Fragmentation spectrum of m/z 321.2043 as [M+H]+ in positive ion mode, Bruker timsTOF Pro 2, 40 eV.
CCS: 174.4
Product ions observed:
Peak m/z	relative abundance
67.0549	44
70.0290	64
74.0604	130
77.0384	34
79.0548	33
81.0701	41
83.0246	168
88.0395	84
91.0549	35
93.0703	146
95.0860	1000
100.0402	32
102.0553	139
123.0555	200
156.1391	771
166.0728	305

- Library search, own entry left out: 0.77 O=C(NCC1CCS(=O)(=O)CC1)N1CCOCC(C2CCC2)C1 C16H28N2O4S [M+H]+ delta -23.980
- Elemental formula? C15H24N6O2
- Annotate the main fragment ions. 166.0728 C6H8N5O+, 156.1391 C9H18NO+, 123.0555 C6H7N2O+, 102.0553 C4H8NO2+, 95.0860 C7H11+, 93.0703 C7H9+, 83.0246 C3H3N2O+, 74.0604 C3H8NO+
- Resolved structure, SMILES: O=C(NCc1nnnn1C1CC1)N1CCOCC(C2CCC2)C1
- Library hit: 6-cyclobutyl-N-[(1-cyclopropyl-1H-1,2,3,4-tetrazol-5-yl)methyl]-1,4-oxazepane-4-carboxamide
